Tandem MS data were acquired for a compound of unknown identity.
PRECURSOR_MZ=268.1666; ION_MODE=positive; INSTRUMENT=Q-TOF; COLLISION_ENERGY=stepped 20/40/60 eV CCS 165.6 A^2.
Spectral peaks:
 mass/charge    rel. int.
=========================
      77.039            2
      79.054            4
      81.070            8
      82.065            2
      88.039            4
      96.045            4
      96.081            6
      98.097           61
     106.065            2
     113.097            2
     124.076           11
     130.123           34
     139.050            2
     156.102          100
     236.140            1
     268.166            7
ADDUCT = [M+H]+
FORMULA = C13H21N3O3
SMILES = COCC1CCN(C(=O)NCc2cc(C)no2)CC1
